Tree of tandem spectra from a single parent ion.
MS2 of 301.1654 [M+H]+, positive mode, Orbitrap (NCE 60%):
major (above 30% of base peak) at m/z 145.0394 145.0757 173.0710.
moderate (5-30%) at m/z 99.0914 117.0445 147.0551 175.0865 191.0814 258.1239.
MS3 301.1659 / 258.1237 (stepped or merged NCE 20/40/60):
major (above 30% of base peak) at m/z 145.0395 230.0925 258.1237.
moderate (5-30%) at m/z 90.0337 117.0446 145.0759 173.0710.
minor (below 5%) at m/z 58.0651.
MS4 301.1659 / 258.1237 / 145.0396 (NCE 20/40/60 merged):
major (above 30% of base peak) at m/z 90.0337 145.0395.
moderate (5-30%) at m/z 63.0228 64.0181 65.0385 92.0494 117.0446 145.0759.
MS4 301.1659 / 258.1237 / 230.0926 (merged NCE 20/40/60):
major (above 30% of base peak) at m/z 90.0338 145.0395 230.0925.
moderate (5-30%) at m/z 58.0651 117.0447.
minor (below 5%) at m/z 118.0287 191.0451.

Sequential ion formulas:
C16H21N4O2+, minus C2H5N gives C14H16N3O2+, minus C6H11NO gives C8H5N2O+
C16H21N4O2+, minus C2H5N gives C14H16N3O2+, minus C2H4 gives C12H12N3O2+
formula: C16H20N4O2
smiles: CCn1c(=O)c(C(=O)N2CCN(C)CC2)nc2ccccc21
name: 1-ETHYL-3-(4-METHYLPIPERAZINE-1-CARBONYL)-1,2-DIHYDROQUINOXALIN-2-ONE
